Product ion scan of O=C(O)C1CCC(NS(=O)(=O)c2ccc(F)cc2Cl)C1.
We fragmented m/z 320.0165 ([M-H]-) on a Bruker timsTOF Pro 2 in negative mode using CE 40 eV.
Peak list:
77.966: 15; 124.021: 3; 144.002: 9; 171.988: 22;
207.964: 100
